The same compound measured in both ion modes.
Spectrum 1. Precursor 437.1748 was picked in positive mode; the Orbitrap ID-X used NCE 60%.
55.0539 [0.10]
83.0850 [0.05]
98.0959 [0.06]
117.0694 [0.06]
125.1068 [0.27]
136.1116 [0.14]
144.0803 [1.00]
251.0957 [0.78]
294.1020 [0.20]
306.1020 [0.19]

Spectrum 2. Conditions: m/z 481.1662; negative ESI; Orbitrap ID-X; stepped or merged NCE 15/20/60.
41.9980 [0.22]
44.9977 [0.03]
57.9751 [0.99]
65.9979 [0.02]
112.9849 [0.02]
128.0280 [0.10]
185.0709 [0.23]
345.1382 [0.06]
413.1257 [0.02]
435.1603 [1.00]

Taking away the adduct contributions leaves 436.1675 from 437.1748 as [M+H]+; 436.1680 from 481.1662 as [M+HCOO]-.
MolecularFormula:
C22H24N6O2S
Which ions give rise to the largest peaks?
from the [M+HCOO]- precursor, 435.1603 C22H23N6O2S-; 41.9980 CNO-
Proposed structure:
c1cccc2[nH]cc(CCNC(=O)c3cc(=O)nc4sc(N5CCCC(C)C5)nn34)c12
